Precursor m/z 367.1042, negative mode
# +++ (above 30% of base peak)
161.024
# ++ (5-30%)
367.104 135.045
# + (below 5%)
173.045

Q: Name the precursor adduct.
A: [M-H]-
Q: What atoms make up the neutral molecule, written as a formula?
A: C17H20O9
Q: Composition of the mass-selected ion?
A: C17H19O9-
Q: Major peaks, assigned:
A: 161.024 C9H5O3-, 135.045 C8H7O2-
Q: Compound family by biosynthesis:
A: Shikimates and Phenylpropanoids; Phenylpropanoids (C6-C3); Cinnamic acids and derivatives
Q: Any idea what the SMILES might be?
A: COC(=O)C1(O)CC(O)C(O)C(OC(=O)C=Cc2ccc(O)c(O)c2)C1
Q: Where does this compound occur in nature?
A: Sinoadina racemosa, Chimarrhis turbinata, Centaurea bracteata and others
Q: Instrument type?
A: Orbitrap ID-X
Q: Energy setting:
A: NCE 30
